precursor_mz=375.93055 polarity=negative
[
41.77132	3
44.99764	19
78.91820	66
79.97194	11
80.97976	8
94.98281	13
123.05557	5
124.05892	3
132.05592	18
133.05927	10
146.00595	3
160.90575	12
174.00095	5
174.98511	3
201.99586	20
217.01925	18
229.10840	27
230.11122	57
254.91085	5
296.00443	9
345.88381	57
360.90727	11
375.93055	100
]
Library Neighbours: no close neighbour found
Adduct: [M-H]-
Formula: C12H12BrNO4S2
Smiles: c1(NS(=O)(=O)c2ccc(Br)s2)cc(OC)ccc1OC
Instrument: Orbitrap ID-X
Collision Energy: merged NCE 20/45/60
